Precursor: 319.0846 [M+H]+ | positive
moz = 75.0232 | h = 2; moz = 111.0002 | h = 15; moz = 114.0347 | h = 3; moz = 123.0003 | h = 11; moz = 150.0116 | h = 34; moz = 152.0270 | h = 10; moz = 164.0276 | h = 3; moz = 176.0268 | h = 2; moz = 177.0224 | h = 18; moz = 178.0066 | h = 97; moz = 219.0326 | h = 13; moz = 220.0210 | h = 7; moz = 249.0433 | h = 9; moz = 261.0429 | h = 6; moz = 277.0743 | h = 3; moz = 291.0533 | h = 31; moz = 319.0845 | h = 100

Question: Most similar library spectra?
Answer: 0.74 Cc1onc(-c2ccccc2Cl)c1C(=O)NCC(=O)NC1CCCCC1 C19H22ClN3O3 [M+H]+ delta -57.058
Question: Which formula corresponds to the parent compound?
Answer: C16H15ClN2O3
Question: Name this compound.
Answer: 1-[3-(2-chlorophenyl)-5-methyl-1,2-oxazole-4-carbonyl]-6-oxa-1-azaspiro[3.3]heptane
Question: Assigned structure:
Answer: Cc1onc(-c2ccccc2Cl)c1C(=O)N1CCC12COC2
Question: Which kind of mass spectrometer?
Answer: Bruker timsTOF Pro 2
Question: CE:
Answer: 20/40/60 eV combined
Question: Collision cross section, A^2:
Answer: 165.3
